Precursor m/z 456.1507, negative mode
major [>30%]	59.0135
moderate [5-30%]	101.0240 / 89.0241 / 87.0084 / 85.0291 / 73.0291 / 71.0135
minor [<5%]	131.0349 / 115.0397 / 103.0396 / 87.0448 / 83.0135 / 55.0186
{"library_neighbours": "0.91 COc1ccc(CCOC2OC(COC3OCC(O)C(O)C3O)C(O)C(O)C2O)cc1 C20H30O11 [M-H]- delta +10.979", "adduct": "[M-H]-", "candidate_formulas": "C16H31F4NO5S2 (0.0 ppm), C20H27NO11 (-0.9 ppm), C25H23N5O2S (+1.6 ppm), C17H30ClF5NO3P (+1.7 ppm); 116 CHNOPSFCl formulas within 5 ppm", "formula": "C20H27NO11", "fragments": "115.0397 C5H7O3-; 101.0240 C4H5O3-; 89.0241 C3H5O3-; 87.0084 C3H3O3-; 85.0291 C4H5O2-; 73.0291 C3H5O2-; 71.0135 C3H3O2-; 59.0135 C2H3O2-", "groups": "phenol; alcohol; nitrile; glycoside; benzene ring", "smiles": "CC1OC(OC2C(OC(C#N)c3ccc(O)cc3)OC(CO)C(O)C2O)C(O)C(O)C1O", "instrument": "Orbitrap ID-X", "collision_energy": "NCE 60%"}
